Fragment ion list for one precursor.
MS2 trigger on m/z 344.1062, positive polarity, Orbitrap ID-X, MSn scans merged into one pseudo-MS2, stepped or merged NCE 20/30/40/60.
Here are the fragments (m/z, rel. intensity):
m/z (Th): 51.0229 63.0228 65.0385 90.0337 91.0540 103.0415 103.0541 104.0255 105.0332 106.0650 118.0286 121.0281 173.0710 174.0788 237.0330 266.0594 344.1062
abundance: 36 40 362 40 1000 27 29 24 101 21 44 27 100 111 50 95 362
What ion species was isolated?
[M+H]+
MONOISOTOPIC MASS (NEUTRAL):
343.0991
Formula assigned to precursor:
C17H18N3O3S+
Peak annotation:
266.0594 C11H12N3O3S+, 237.0330 C10H9N2O3S+, 174.0788 C10H10N2O+, 173.0710 C10H9N2O+, 91.0540 C7H7+
Label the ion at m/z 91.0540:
C7H7+
What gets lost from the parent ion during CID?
C6H6 (benzene) to 266.0594
Any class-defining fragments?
91.0540 = benzyl/tropylium
Formula:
C17H17N3O3S
double_bond_equivalents:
11
Which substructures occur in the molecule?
sulfonamide, benzene ring
Elucidated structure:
c1c(-c2nnc(CC)o2)cccc1S(=O)(=O)NCc1ccccc1
